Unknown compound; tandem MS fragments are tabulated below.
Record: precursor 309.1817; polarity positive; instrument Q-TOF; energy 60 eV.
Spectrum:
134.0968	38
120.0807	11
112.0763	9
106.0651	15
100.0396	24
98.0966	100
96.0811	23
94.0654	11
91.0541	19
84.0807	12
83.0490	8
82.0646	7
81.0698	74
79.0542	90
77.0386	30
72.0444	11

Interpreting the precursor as [M+H]+ gives M = 309.1817 - 1.0073, i.e. 308.1744 Da.
A 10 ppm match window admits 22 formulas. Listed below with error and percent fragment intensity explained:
C17H20N6 -1.7 ppm, 88%
C16H24N2O4 +2.6 ppm, 99%
C14H21FN6O -5.4 ppm, 94%
Final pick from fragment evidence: C16H24N2O4, at +2.6 ppm, RDBE 6.
Fragment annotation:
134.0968 C9H12N+, loss of C7H13NO4
100.0396 C4H6NO2+, loss of C12H19NO2
98.0966 C6H12N+, loss of C10H13NO4
96.0811 C6H10N+, loss of C10H15NO4
81.0698 C6H9+, loss of C10H16N2O4
79.0542 C6H7+, loss of C10H18N2O4
77.0386 C6H5+, loss of C10H20N2O4
Taken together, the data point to rac-(3R,4R)-1-[3-(5-tert-butyl-1,3-oxazol-2-yl)propanoyl]-4-methylpyrrolidine-3-carboxylic acid (C16H24N2O4; CC1CN(C(=O)CCc2ncc(C(C)(C)C)o2)CC1C(=O)O).
